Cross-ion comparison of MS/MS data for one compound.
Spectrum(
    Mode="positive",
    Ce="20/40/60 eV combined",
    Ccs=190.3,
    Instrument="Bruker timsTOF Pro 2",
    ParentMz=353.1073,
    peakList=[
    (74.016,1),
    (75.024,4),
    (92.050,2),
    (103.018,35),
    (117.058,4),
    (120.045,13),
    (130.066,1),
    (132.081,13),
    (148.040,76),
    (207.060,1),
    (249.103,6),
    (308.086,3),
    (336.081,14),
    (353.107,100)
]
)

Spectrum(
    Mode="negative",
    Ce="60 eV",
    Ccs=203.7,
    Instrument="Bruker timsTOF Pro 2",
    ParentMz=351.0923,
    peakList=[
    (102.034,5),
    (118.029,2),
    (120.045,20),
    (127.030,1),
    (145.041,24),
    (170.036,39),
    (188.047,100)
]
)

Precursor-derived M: 352.1000 from 353.1073 as [M+H]+; 352.0996 from 351.0923 as [M-H]-.
Formula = C18H16N4O2S
Fragments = from the [M+H]+ precursor, 336.081 C18H14N3O2S+; 148.040 C8H6NO2+; 120.045 C7H6NO+; 103.018 C7H3O+; 75.024 C6H3+
Smiles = c1cc(C)cc(C)c1-c1nnc(NC(=O)c2ccc(C(N)=O)cc2)s1
